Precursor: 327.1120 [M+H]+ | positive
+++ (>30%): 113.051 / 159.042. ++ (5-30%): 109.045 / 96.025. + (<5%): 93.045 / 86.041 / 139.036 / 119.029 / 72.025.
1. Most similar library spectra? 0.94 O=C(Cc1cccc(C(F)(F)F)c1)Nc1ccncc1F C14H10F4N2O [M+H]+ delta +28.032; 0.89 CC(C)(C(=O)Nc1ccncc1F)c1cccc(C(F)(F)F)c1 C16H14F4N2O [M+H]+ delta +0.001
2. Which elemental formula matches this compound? C16H14F4N2O
3. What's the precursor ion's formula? C16H15F4N2O+
4. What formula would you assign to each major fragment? 159.042 C8H6F3+, 113.051 C5H6FN2+, 109.045 C7H6F+, 96.025 C5H3FN+
5. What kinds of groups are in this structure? amide, benzene ring, pyridine, trifluoromethyl, aryl fluoride
6. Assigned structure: CCC(C(=O)Nc1ccncc1F)c1cccc(C(F)(F)F)c1
7. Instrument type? Bruker timsTOF Pro 2
8. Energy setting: 60 eV
9. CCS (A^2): 175.8
